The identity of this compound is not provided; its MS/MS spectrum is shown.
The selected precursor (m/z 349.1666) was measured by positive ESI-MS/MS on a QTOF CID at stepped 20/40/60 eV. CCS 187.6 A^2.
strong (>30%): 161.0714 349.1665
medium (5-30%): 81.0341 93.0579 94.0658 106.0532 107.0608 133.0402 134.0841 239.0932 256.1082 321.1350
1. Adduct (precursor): [M+H]+
2. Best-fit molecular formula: C20H20N4O2
3. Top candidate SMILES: O=C(c1ccc(N2CCC2)nc1)N(Cc1cccnc1)Cc1ccco1
